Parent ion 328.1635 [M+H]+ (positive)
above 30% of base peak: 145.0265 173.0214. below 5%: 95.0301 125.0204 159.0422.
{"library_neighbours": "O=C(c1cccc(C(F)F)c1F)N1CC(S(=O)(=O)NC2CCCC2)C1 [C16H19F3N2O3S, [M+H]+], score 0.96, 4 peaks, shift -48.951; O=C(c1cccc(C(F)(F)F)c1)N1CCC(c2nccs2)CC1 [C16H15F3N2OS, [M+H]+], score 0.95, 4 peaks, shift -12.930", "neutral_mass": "327.1558", "formula": "C16H20F3N3O", "groups": "amide; secondary amine; tertiary amine; benzene ring; piperazine; pyrrolidine; aryl fluoride", "smiles": "O=C(c1cccc(C(F)F)c1F)N1CCC(N2CCNCC2)C1", "name": "1-{1-[3-(difluoromethyl)-2-fluorobenzoyl]pyrrolidin-3-yl}piperazine", "instrument": "Bruker timsTOF Pro 2", "collision_energy": "60 eV", "ccs": "169.7"}
